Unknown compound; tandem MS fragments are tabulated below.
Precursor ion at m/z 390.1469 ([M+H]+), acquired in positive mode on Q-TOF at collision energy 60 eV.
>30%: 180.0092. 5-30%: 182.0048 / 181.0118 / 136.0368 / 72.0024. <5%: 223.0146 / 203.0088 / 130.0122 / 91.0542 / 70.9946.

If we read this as [M+H]+, the neutral should be 390.1469 - 1.0073 = 389.1396 Da.
Elemental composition C17H22F3N3O2S (+2.9 ppm, RDBE 7), picked from 118 formulas within 10 ppm.
Peak-by-peak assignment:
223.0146 C7H6F3N2OS+, loss of C10H17NO
180.0092 C6H5F3NS+, loss of C11H18N2O2
Hence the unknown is Cc1csc(C(NC(=O)N2CC3(CCOCC3)C2C2CC2)C(F)(F)F)n1, corresponding to C17H22F3N3O2S.
